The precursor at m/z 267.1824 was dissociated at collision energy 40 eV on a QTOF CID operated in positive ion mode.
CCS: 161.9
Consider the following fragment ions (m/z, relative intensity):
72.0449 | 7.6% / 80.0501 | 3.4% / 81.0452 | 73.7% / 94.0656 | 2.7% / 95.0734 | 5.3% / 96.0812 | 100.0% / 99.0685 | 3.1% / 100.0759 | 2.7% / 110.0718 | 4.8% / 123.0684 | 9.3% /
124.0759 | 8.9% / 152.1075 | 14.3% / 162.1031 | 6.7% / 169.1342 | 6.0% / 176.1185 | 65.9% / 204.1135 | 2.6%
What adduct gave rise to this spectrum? [M+H]+
So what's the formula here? C13H22N4O2
Structure, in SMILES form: CN(C)C(=O)CC1(O)CCCN(Cc2cc[nH]n2)C1
Name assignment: 2-{3-hydroxy-1-[(1H-pyrazol-3-yl)methyl]piperidin-3-yl}-N,N-dimethylacetamide
